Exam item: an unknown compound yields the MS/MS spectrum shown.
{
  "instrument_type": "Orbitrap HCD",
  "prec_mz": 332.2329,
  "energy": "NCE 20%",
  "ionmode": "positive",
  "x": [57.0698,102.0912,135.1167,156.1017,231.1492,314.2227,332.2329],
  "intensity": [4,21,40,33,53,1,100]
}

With [M+H]+ as the ion type, we get M = 332.2329 - 1.0073 = 331.2256.
Exam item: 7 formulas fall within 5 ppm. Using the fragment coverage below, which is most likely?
C9H27F2N9O2 +0.1 ppm, 44%
C19H29N3O2 -1.1 ppm, 100%
C14H30ClN7 +1.5 ppm, 64%
C12H26FN9O +3.6 ppm, 77%
C16H30FN3O3 -4.5 ppm, 65%
Most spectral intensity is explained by C19H29N3O2; it sits at -1.1 ppm with RDBE 7.
Interpretation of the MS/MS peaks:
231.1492 C14H19N2O+, loss of C5H11NO
135.1167 C10H15+, loss of C9H15N3O2
102.0912 C5H12NO+, loss of C14H18N2O
57.0698 C4H9+, loss of C15H21N3O2; butyl cation
Here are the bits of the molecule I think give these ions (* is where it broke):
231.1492 *CCc1nc(C23CC4CC(CC(C4)C2)C3)no1
135.1167 *C12CC3CC(CC(C3)C1)C2
102.0912 *NC(=O)C(C)(C)C
57.0698 *C(C)(C)C
What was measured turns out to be CC(C)(C)C(=O)NCCc1nc(C23CC4CC(CC(C4)C2)C3)no1, i.e. C19H29N3O2.
